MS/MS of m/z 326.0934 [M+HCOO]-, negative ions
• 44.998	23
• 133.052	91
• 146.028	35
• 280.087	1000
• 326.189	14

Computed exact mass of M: 281.0946. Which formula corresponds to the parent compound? C11H15N5O2S. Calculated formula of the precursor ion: C12H16N5O4S-. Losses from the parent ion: CH2O2 (formic acid from the adduct) to 280.087. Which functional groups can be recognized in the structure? sulfonamide; pyrimidine. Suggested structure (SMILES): CS(=O)(=O)NC1CC(Nc2ncnc3[nH]ccc23)C1. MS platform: Orbitrap ID-X. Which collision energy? NCE 15%.
